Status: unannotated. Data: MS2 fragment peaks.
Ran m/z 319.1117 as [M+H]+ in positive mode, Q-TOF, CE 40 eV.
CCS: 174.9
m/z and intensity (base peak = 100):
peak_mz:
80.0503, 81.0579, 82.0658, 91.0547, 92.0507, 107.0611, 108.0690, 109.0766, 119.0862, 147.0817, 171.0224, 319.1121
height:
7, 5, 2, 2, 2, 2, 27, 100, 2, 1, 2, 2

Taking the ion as [M+H]+, the neutral mass is 319.1117 - 1.0073 = 318.1044 Da.
Considering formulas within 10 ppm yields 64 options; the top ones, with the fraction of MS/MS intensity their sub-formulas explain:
C9H18N8OS2 -0.2 ppm, 100%
C14H12F2N6O +1.1 ppm, 100%
C16H18N2O3S +1.9 ppm, 100%
C11H13F3N6O2 -2.5 ppm, 100%
C13H16F2N2O5 +5.3 ppm, 100%
Spectrum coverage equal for C16H18N2O3S and C9H18N8OS2. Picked C16H18N2O3S, +1.9 ppm, RDBE 9.
Working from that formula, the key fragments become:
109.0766 C6H9N2+, loss of C10H10O3S
108.0690 C6H8N2+, loss of C10H11O3S
80.0503 C5H6N+, loss of C11H13NO3S
Likely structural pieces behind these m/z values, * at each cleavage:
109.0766 *Nc1cncc(C)c1
108.0690 *Nc1cncc(C)c1
80.0503 *c1cncc(*)c1
Formula C16H18N2O3S - structure Cc1cncc(NS(=O)(=O)c2cccc3c2OC(C)(C)C3)c1.
